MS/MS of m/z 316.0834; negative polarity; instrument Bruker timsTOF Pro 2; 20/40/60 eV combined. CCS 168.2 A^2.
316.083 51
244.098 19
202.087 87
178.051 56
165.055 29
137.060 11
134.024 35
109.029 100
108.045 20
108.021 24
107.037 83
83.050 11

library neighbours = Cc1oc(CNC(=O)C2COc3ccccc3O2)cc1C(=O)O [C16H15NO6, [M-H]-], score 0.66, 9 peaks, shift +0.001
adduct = [M-H]-
neutral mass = 317.0899
formula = C16H15NO6
smiles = c12ccccc1OCC(C(=O)NCc1cc(C)c(C(=O)O)o1)O2
name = 5-{[(2,3-dihydro-1,4-benzodioxin-2-yl)formamido]methyl}-3-methylfuran-2-carboxylic acid
